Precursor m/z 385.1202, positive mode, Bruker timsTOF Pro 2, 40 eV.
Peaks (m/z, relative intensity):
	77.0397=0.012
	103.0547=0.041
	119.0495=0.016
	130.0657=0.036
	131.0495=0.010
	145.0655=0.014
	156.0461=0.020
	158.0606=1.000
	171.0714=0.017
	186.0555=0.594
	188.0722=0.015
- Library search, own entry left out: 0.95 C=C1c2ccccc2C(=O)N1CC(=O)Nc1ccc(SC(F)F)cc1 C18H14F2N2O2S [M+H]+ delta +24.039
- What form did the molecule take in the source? [M+H]+
- Formula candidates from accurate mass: C24H12N6 (+1.5 ppm), C20H17FN2O5 (+2.0 ppm), C10H18F2N8O4S (-2.7 ppm), C18H25ClN2OS2 (+8.4 ppm); 160 CHNOPSFCl formulas within 10 ppm
- So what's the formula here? C20H17FN2O5
- Best-matching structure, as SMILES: COc1cc(OC)c(NC(=O)c2cc(-c3ccc4c(c3)CCO4)no2)cc1F
- Best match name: 3-(2,3-dihydro-1-benzofuran-5-yl)-N-(5-fluoro-2,4-dimethoxyphenyl)-1,2-oxazole-5-carboxamide
